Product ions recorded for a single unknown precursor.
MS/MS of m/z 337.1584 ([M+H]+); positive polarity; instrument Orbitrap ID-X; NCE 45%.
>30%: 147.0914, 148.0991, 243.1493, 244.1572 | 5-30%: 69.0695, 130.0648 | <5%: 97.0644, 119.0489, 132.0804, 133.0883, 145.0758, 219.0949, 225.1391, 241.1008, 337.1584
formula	C17H24N2O3S
groups	amide, aniline nitrogen, sulfonamide, benzene ring
smiles	CCS(=O)(=O)N1CCCc2ccc(NC(=O)C3CCCC3)cc21
